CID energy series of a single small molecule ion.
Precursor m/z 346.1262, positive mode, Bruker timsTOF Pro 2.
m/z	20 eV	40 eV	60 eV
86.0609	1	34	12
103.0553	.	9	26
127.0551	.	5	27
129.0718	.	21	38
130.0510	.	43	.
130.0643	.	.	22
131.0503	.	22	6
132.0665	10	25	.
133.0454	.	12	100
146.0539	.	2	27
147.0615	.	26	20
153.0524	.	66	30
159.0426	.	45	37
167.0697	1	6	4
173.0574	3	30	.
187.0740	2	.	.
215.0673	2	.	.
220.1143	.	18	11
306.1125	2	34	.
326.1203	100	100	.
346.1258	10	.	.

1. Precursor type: [M+H]+
2. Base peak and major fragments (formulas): 326.1203 C16H18F2NO4+, 173.0574 C9H8F3+, 159.0426 C8H6F3+, 132.0665 C5H10NO3+, 130.0643 C9H8N+, 130.0510 C5H8NO3+, 86.0609 C4H8NO+
3. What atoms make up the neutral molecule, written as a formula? C16H18F3NO4
4. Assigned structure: CC(CC(=O)N1CCOC(C(=O)O)C1)c1ccccc1C(F)(F)F
5. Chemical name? 4-{3-[2-(trifluoromethyl)phenyl]butanoyl}morpholine-2-carboxylic acid
